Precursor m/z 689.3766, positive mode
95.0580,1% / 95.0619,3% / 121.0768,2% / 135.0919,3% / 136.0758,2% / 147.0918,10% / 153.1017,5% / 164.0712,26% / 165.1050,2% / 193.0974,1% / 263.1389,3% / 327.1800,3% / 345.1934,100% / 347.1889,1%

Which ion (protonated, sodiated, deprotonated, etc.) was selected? [2M+H]+. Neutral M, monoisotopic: 344.1848. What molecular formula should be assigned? C18H24N4O3. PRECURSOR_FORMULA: C36H49N8O6+. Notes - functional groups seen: amide; alcohol; pyridine; pyrrolidine; pyrazole. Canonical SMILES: CC(C)c1cc(C(=O)N2CC(CO)C(c3cnn(C)c3)C2)cc(O)n1. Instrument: Bruker timsTOF Pro 2. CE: 60 eV. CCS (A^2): 269.0.
